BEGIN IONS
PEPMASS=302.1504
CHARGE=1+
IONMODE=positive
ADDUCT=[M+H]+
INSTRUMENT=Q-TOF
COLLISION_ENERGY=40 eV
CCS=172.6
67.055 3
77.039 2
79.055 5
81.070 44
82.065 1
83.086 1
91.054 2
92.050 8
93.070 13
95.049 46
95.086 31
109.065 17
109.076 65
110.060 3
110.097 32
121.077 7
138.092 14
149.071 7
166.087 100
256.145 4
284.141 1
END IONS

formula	C16H19N3O3
smiles	Cc1ccc(NC(=O)CN2C(=O)C3CCCCC3C2=O)nc1
name	2-(1,3-dioxo-octahydro-1H-isoindol-2-yl)-N-(5-methylpyridin-2-yl)acetamide
